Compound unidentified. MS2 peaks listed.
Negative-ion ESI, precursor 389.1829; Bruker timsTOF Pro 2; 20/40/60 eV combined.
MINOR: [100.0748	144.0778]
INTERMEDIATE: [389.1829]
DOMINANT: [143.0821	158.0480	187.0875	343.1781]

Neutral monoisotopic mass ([M+HCOO]-): 389.1829 - 44.9982 = 344.1847 Da
Of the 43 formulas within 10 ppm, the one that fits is C18H24N4O3 (-0.4 ppm, RDBE 9).
Subformula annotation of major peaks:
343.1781 C18H23N4O3-, loss of formic acid from the adduct (CH2O2)
187.0875 C11H11N2O-, loss of C8H14N2O4
143.0821 C6H11N2O2-, loss of C13H14N2O3
Structural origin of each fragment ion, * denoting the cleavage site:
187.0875 *Cc1ccc(-c2nc(CC)no2)cc1
143.0821 *NC(=O)N1CCCC(O)C1
The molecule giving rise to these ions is CCc1noc(-c2ccc(CCNC(=O)N3CCCC(O)C3)cc2)n1 (C18H24N4O3).
